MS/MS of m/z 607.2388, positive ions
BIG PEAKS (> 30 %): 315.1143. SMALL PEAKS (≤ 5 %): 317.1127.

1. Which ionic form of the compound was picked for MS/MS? [2M+Na]+
2. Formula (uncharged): C15H20N2O2S
3. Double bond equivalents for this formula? 7
4. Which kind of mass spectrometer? Bruker timsTOF Pro 2
5. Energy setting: 40 eV
6. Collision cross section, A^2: 233.0
